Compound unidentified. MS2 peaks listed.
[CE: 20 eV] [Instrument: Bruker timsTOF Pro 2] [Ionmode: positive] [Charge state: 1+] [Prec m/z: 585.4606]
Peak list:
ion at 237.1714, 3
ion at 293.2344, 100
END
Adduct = [2M+H]+
Formula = C16H28N4O
Smiles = CC1(CNC(=O)c2ncn(C(C)(C)C)n2)CCCCCC1
